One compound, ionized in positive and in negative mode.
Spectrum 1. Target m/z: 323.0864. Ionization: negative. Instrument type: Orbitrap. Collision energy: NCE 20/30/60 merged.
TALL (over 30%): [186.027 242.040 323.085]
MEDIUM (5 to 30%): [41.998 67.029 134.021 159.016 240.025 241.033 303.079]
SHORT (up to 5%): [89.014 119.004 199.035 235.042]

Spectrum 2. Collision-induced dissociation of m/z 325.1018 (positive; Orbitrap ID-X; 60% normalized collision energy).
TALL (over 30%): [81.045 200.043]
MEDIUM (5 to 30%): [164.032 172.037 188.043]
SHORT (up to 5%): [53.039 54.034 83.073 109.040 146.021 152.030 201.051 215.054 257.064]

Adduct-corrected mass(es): 324.0937 from 323.0864 as [M-H]-, 324.0945 from 325.1018 as [M+H]+.
Formula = C13H11F3N6O
Fragments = from the [M+H]+ precursor, 215.054 C8H6F3N4+; 200.043 C8H5F3N3+; 188.043 C7H5F3N3+; 109.040 C5H5N2O+; 81.045 C4H5N2+
Smiles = O=C(Cn1ccnc1)NCc1nnc2cc(C(F)(F)F)ccn12
